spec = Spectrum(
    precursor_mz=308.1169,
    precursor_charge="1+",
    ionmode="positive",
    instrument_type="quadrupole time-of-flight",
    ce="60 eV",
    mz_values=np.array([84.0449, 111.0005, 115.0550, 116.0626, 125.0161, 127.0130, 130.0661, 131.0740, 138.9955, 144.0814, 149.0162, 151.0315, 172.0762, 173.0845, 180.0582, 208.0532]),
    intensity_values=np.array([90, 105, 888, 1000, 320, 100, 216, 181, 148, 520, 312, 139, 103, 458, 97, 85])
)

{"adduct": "[M+H]+", "neutral_mass": "307.1088", "precursor_ion": "C15H19ClN3O2+", "fragments": "149.0162 C9H6Cl+; 144.0814 C10H10N+; 125.0161 C7H6Cl+; 116.0626 C9H8+; 115.0550 C9H7+", "diagnostic_ions": "125.0161 = chlorobenzyl", "formula": "C15H18ClN3O2", "rdbe": "8", "groups": "lactam; urea; benzene ring; aryl chloride", "name": "N-[2-(4-chlorophenyl)-1-methyl-5-oxopyrrolidin-3-yl]azetidine-1-carboxamide", "smiles": "CN1C(=O)CC(NC(=O)N2CCC2)C1c1ccc(Cl)cc1"}
